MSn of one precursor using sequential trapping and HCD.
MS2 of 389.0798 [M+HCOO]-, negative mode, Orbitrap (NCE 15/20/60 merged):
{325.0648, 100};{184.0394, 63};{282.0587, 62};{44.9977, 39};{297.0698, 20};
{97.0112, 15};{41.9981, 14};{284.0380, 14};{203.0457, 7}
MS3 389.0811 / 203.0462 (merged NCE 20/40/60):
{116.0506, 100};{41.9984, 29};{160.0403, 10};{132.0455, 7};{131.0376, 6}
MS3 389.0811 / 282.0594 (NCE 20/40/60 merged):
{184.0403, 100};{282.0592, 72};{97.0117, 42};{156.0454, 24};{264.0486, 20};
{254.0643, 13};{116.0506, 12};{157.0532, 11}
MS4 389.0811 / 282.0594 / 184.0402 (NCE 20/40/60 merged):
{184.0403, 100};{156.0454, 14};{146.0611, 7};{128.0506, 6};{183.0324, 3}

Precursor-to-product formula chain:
C18H17N2O6S-, minus C8H10O3S gives C10H7N2O3-
C18H17N2O6S-, minus C2H5NO4 gives C16H12NO2S-, minus C5H6S gives C11H6NO2-
1. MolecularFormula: C17H16N2O4S
2. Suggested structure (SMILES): C1(O)(CC(=O)c2ccc(C)s2)C(=O)N(CC(N)=O)c2ccccc21
3. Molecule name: 2-{3-hydroxy-3-[2-(5-methylthiophen-2-yl)-2-oxoethyl]-2-oxo-2,3-dihydro-1H-indol-1-yl}acetamide
